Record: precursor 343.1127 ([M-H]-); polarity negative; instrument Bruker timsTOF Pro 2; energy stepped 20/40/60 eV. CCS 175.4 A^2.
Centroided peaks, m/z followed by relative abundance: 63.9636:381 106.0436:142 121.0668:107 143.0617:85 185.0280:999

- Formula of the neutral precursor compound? C18H20N2O3S
- Which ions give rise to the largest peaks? 185.0280 C8H9O3S-, 106.0436 C7H6O-, 63.9636 O2S-
- Identify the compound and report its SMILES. c1(N(CC)S(=O)(=O)Cc2cccc(OC)c2)ccc2[nH]ccc2c1
